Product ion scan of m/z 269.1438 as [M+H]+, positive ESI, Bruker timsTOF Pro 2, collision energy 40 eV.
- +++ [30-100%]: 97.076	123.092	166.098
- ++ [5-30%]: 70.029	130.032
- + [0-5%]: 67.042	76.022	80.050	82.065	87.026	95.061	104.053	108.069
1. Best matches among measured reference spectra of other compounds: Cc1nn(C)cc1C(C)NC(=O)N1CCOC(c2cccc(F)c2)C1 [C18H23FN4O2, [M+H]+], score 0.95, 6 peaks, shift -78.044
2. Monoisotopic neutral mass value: 268.1358
3. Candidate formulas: C12H20N4OS (+2.8 ppm), C17H17FN2 (-3.9 ppm), C11H22ClFN2O2 (+4.3 ppm), C9H18F2N4O3 (+6.8 ppm); 17 CHNOPSFCl formulas within 10 ppm
4. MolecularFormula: C12H20N4OS
5. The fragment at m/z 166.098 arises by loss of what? C4H9NS
6. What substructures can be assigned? urea; thioether; pyrazole
7. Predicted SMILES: Cc1nn(C)cc1C(C)NC(=O)N1CCSCC1
